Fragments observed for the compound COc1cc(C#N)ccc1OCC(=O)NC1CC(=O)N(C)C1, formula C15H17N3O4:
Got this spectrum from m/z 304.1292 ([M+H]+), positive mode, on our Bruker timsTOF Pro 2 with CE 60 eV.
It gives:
+++ (over 30%): [98.061 [C5H8NO+]]
++ (5 to 30%): [70.066 [C4H8N+] 146.025 [C8H4NO2+]]
+ (up to 5%): [147.033 [C8H5NO2+] 68.050 [C4H6N+]]
Collision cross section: 178.8
